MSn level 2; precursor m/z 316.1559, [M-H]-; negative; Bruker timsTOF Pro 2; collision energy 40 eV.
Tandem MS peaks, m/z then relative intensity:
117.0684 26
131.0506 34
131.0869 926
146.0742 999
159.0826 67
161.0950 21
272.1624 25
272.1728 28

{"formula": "C18H23NO4", "smiles": "COc1cc(C2(C(=O)N3CCCC(C(=O)O)C3)CC2)ccc1C"}
